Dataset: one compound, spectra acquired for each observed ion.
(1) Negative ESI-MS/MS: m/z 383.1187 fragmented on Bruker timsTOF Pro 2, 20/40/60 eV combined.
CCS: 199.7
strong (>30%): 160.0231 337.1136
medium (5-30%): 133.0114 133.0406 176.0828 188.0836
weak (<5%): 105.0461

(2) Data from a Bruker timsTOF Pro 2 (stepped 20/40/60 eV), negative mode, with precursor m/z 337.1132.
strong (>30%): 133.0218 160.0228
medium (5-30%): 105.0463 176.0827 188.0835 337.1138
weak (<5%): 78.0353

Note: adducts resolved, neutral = 338.1205 from 383.1187 as [M+HCOO]-, 338.1205 from 337.1132 as [M-H]-.
1. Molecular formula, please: C18H18N4OS
2. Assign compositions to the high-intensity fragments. from the [M+HCOO]- precursor, 337.1136 C18H17N4OS-, 176.0828 C9H10N3O-, 160.0231 C9H6NS-, 133.0406 C7H5N2O-
3. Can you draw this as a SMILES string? CC(NC(=O)NCc1ccncc1)c1nc(-c2ccccc2)cs1
4. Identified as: 3-[1-(4-phenyl-1,3-thiazol-2-yl)ethyl]-1-[(pyridin-4-yl)methyl]urea
